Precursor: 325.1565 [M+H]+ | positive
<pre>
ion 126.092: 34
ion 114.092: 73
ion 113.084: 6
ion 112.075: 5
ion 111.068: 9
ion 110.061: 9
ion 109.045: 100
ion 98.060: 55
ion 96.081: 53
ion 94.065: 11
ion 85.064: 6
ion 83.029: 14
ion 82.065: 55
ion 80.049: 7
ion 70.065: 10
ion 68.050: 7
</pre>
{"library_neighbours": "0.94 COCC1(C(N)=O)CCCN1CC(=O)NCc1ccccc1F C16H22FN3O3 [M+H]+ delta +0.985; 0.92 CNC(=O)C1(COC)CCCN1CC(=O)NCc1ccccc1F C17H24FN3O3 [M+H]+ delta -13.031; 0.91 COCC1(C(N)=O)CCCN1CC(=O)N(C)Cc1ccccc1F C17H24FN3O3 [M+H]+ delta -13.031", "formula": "C16H21FN2O4", "precursor_ion": "C16H22FN2O4+", "name": "1-({[(4-fluorophenyl)methyl]carbamoyl}methyl)-2-(methoxymethyl)pyrrolidine-2-carboxylic acid", "smiles": "COCC1(C(=O)O)CCCN1CC(=O)NCc1ccc(F)cc1", "instrument": "Bruker timsTOF Pro 2", "collision_energy": "60 eV", "ccs": "176.3"}
